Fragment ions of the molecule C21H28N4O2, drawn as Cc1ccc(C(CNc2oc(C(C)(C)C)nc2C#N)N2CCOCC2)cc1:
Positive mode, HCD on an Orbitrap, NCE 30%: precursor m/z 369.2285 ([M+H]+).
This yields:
88.0755,89 C4H10NO+;
117.0700,4 C9H9+;
132.0808,5 C9H10N+;
144.0808,42 C10H10N+;
156.0807,37 C11H10N+;
171.0918,63 C11H11N2+;
199.0866,100;
282.1604,16 C17H20N3O+
